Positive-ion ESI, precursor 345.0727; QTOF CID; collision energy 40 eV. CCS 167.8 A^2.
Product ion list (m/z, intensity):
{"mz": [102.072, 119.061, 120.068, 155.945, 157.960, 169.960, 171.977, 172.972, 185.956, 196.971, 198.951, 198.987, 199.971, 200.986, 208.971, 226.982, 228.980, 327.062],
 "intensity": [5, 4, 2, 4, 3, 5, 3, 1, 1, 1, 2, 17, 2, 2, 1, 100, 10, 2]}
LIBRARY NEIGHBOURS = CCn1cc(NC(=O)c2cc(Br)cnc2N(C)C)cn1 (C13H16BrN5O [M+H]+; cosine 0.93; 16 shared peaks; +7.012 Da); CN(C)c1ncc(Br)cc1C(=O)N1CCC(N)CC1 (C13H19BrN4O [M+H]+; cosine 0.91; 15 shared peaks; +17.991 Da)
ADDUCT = [M+H]+
FORMULA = C13H18BrFN4O
FRAGMENTS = 226.982 C8H8BrN2O+, 198.987 C7H8BrN2+, 169.960 C6H5BrN+
SMILES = c1(Br)cnc(N(C)C)c(C(=O)NCC2CC(F)CN2)c1
